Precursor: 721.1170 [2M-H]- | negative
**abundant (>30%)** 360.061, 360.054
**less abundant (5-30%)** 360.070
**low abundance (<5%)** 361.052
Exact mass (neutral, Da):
361.0629
What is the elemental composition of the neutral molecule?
C17H13ClFN3O3
Instrument:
Bruker timsTOF Pro 2
CE:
20 eV
Collision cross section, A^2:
248.6
